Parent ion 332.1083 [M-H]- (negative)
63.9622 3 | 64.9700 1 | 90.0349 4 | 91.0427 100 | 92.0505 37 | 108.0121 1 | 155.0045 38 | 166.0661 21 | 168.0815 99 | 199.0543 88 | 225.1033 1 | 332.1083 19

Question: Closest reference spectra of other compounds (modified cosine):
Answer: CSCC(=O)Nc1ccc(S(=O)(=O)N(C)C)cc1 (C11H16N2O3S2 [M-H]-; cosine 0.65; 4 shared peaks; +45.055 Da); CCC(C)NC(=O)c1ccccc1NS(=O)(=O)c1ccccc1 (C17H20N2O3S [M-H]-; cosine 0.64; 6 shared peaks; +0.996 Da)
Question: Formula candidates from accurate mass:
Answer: C12H22ClF2NO5 (+0.4 ppm), C16H19N3O3S (+2.6 ppm), C10H21F2N3O5S (-4.3 ppm), C11H26Cl2N3O2P (+4.8 ppm); 33 CHNOPSFCl formulas within 5 ppm
Question: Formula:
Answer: C16H19N3O3S
Question: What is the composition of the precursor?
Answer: C16H18N3O3S-
Question: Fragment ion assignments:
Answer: 199.0543 C8H11N2O2S-, 155.0045 C6H5NO2S-, 92.0505 C6H6N-, 91.0427 C6H5N-, 90.0349 C6H4N-
Question: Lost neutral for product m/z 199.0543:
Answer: C8H7NO
Question: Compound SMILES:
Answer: CN(C)S(=O)(=O)N(CC(=O)Nc1ccccc1)c1ccccc1
Question: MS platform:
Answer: Orbitrap ID-X, MSn scans merged into one pseudo-MS2
Question: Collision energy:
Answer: NCE 20/30/40/60 merged
